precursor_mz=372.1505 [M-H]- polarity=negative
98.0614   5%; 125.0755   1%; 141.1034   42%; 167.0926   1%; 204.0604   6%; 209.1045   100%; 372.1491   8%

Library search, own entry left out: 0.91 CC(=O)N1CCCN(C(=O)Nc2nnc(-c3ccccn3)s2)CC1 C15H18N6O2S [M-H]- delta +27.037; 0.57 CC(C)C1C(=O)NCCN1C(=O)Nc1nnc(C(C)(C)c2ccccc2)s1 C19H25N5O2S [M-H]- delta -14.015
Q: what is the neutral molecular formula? C18H23N5O2S
Translate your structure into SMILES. CC(=O)N1CCN(C(=O)Nc2nnc(-c3cc(C)cc(C)c3)s2)C(C)C1
Instrument: Bruker timsTOF Pro 2
Energy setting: 40 eV
CCS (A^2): 204.0
